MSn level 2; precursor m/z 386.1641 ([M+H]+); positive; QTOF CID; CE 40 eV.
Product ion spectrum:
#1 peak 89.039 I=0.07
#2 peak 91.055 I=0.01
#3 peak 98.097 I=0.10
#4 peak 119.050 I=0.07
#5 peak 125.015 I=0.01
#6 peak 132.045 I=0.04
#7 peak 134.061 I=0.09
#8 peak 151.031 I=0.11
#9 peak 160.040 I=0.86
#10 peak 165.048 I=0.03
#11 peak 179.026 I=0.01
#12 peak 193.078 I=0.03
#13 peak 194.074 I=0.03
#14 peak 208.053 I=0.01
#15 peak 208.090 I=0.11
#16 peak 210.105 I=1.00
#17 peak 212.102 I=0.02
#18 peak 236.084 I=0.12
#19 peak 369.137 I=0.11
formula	C21H24ClN3O2
smiles	CC1(c2ccc(Cl)cc2)CCN(C(=O)NCc2cccc(C(N)=O)c2)CC1
name	N-[(3-carbamoylphenyl)methyl]-4-(4-chlorophenyl)-4-methylpiperidine-1-carboxamide
